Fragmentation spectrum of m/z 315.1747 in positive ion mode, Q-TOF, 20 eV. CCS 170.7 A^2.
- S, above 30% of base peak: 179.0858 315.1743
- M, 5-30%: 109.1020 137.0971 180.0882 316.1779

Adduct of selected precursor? [M+H]+. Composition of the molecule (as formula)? C15H26N2O3S. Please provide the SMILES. CS(=O)(=O)N1CCCN(C(=O)CC2CC3CCC2C3)CC1.
